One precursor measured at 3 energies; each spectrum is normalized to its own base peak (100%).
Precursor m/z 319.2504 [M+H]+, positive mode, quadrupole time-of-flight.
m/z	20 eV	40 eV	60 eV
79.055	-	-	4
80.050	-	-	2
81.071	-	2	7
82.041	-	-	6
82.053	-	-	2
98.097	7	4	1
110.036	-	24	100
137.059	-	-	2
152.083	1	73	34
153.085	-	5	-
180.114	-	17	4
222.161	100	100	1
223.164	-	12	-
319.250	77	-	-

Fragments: 222.161 C12H20N3O+; 180.114 C9H14N3O+; 152.083 C7H10N3O+
Formula: C18H30N4O
Smiles: CC1=CCCN(C(=O)Nc2cnn(CCC(C)C)c2C(C)C)C1
